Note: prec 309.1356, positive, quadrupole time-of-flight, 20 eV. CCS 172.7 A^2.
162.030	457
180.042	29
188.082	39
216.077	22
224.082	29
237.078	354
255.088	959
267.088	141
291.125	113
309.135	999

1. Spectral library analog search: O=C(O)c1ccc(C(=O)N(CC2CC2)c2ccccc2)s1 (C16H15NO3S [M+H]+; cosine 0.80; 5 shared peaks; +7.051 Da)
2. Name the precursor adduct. [M+H]+
3. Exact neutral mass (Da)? 308.1273
4. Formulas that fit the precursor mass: C14H17FN4O3 (-0.5 ppm), C8H18FN8O2P (+2.9 ppm), C17H16N4O2 (+3.2 ppm), C13H21FO7 (+3.9 ppm), C12H22FN2O4P (-5.8 ppm); 36 CHNOPSFCl formulas within 10 ppm
5. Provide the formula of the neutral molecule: C17H16N4O2
6. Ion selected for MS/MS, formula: C17H17N4O2+
7. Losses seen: H2O (water) to 291.125
8. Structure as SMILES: O=C(c1cccn2c(=O)[nH]nc12)N(CC1CC1)c1ccccc1
9. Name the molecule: N-(cyclopropylmethyl)-3-oxo-N-phenyl-2H,3H-[1,2,4]triazolo[4,3-a]pyridine-8-carboxamide
